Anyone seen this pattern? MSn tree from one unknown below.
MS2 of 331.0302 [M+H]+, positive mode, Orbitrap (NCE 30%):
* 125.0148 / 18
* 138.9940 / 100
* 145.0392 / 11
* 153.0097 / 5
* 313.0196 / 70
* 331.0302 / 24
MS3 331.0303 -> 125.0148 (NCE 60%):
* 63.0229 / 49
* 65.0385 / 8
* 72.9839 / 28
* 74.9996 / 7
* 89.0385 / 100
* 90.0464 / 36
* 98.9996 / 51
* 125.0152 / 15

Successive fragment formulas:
C16H12ClN2O2S+ -(C9H6N2O2S)-> C7H6Cl+
Formula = C16H11ClN2O2S
Smiles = O=C(CSc1nc(=O)c2ccccc2[nH]1)c1ccc(Cl)cc1
